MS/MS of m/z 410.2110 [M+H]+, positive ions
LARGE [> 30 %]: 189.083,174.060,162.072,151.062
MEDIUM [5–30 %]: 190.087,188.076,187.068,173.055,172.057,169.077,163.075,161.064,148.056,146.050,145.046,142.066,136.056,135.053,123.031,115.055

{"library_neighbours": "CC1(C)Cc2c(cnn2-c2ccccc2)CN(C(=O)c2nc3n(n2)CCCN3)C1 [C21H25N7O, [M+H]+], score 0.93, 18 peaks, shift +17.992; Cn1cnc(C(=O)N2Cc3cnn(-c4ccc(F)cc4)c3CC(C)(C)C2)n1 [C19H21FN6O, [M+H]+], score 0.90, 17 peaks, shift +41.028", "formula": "C21H24FN7O", "precursor_ion": "C21H25FN7O+", "fragments": "189.083 C11H10FN2+, 188.076 C11H9FN2+, 187.068 C11H8FN2+, 174.060 C10H7FN2+, 172.057 C11H7FN+, 151.062 C6H7N4O+, 123.031 C4H3N4O+", "groups": "amide; benzene ring; pyrazole; aryl fluoride", "smiles": "C1(C)(C)Cc2c(cnn2-c2ccccc2F)CN(C(=O)c2nc3n(n2)CCCN3)C1", "instrument": "Bruker timsTOF Pro 2", "collision_energy": "60 eV", "ccs": "198.0"}
